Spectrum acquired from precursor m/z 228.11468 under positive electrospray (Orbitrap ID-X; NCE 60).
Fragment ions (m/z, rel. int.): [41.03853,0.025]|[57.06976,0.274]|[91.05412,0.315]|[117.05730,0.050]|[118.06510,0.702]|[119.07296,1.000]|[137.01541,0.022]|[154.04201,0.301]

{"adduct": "[M+H]+", "formula": "C12H18ClNO", "groups": "alcohol; secondary amine; benzene ring; aryl chloride", "smiles": "CC(C)(C)NCC(O)c1ccccc1Cl", "name": "2-(tert-butylamino)-1-(2-chlorophenyl)ethanol"}
